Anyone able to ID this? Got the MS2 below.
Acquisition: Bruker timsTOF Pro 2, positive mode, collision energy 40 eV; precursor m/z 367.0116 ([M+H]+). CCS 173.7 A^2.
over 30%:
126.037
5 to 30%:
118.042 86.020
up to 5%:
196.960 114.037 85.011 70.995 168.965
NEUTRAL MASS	366.0038
PRECURSOR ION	C15H16BrN2O2S+
FORMULA	C15H15BrN2O2S
SMILES	Cc1nc(CNC(=O)C2COc3ccc(Br)cc32)sc1C
